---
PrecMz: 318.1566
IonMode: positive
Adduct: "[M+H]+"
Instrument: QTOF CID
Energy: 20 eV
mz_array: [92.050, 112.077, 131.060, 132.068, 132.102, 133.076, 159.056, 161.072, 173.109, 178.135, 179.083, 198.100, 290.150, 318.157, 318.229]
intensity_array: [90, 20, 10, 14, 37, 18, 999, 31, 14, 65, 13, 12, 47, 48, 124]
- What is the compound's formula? C15H19N5O3
- Formula, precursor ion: C15H20N5O3+
- Which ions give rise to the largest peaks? 132.102 C6H14NO2+, 92.050 C6H6N+
- Neutral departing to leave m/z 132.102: C9H6N4O
- What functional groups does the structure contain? amide, alcohol, pyridine, morpholine
- Structure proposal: C(=O)(c1cn(Cc2ccccn2)nn1)N1CC(C)OC(CO)C1
- Name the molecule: (6-methyl-4-{1-[(pyridin-2-yl)methyl]-1H-1,2,3-triazole-4-carbonyl}morpholin-2-yl)methanol
